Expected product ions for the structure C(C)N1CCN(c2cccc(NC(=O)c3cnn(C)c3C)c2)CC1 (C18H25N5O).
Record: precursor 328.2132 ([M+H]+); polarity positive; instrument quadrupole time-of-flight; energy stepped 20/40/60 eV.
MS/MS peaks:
| m/z | rel. int. |
|---|---|
| 72.0808 | 43 |
| 97.0764 | 161 |
| 123.0557 | 944 |
| 232.1448 | 21 |
| 257.1398 | 68 |
| 297.1589 | 33 |
| 328.2138 | 999 |
